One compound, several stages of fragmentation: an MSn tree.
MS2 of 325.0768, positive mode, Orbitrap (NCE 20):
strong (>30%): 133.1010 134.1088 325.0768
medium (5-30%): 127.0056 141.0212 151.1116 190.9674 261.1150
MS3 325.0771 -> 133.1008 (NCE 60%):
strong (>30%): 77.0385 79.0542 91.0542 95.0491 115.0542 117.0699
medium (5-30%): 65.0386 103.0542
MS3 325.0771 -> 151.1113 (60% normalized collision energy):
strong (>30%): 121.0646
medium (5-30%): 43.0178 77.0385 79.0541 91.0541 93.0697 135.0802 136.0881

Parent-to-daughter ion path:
C15H18ClN2O2S+ -(C5H5ClN2O2S)-> C10H13+
ADDUCT	[M+H]+
FORMULA	C15H17ClN2O2S
SMILES	Cc1cc(C)c(C)c(S(=O)(=O)Nc2ccc(Cl)cn2)c1C
NAME	N-(5-chloro-2-pyridinyl)-2,3,5,6-tetramethylbenzenesulfonamide
